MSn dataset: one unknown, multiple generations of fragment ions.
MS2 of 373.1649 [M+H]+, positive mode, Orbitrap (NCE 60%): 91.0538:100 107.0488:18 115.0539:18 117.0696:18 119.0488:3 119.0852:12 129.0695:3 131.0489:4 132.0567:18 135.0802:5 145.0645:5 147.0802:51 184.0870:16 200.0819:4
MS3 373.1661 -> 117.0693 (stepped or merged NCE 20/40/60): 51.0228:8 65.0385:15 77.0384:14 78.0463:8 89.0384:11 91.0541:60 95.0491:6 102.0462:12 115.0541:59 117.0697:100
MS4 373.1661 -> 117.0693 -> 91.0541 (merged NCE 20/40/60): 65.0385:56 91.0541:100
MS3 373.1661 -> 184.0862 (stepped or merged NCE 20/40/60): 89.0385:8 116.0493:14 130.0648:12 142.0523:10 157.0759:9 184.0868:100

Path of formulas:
C22H21N4O2+ -(C13H12N4O2)-> C9H9+ -(C2H2)-> C7H7+
What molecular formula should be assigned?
C22H20N4O2
Output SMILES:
COc1ccc(C2(c3nc(-c4cccc(-c5ccnn5C)c4)no3)CC2)cc1
